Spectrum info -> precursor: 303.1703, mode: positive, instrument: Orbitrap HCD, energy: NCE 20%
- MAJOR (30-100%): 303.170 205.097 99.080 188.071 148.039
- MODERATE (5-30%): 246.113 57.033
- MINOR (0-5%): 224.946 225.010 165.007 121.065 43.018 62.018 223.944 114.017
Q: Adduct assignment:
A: [M+H]+
Q: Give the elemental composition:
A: C17H22N2O3
Q: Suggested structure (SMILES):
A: c1cc(C(=O)NC2CC2)ccc1C(=O)NC1(C)CCCOC1
